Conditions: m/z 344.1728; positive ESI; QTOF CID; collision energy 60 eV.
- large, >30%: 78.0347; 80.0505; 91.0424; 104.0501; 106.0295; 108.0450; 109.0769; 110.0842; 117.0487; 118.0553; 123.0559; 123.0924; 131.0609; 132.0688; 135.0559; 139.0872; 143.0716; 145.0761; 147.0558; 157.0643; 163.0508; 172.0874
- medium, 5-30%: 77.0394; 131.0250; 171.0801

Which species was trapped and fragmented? [M+H]+
Exact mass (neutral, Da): 343.1644
Parent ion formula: C17H22N5O3+
Major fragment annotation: 123.0559 C6H7N2O+, 108.0450 C6H6NO+, 106.0295 C6H4NO+, 80.0505 C5H6N+, 78.0347 C5H4N+
Which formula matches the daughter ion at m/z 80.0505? C5H6N+
Product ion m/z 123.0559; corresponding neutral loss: C11H15N3O2
Best-fit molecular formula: C17H21N5O3
Ring/double-bond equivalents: 10
Predicted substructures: amide; pyridine; morpholine; pyrazole
Output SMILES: CNC(=O)c1ccc(C(=O)N2CCOCC2c2c(C)n[nH]c2C)cn1
Library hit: 5-[3-(3,5-dimethyl-1H-pyrazol-4-yl)morpholine-4-carbonyl]-N-methylpyridine-2-carboxamide
